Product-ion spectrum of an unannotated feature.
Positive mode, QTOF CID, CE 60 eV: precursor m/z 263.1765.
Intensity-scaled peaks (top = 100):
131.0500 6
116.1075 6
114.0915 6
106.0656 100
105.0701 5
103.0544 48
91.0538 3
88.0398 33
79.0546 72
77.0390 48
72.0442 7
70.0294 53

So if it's [M+H]+, the molecule itself is 263.1765 - 1.0073 = 262.1692 Da.
Formula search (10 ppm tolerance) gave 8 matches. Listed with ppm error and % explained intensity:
C12H23FN2O3 -0.2 ppm, 29%
C8H22N8S +1.6 ppm, 19%
C15H22N2O2 +4.2 ppm, 100%
C12H26N2O2S -8.7 ppm, 27%
C10H20F2N6 -9.6 ppm, 19%
Most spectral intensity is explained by C15H22N2O2; it sits at +4.2 ppm with RDBE 6.
Reading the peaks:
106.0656 C7H8N+, loss of C8H15NO2
103.0544 C8H7+, loss of C7H16N2O2
88.0398 C3H6NO2+, loss of C12H17N
79.0546 C6H7+, loss of C9H16N2O2
77.0390 C6H5+, loss of C9H18N2O2; phenyl
72.0442 C3H6NO+, loss of C12H17NO
70.0294 C3H4NO+, loss of C12H19NO
Explained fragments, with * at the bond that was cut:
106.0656 *C(N)c1ccccc1
103.0544 *CC(*)c1ccccc1
79.0546 *c1ccccc1
77.0390 *c1ccccc1
Identity: 3-amino-1-(3-ethylmorpholin-4-yl)-3-phenylpropan-1-one, C15H22N2O2, structure CCC1COCCN1C(=O)CC(N)c1ccccc1.
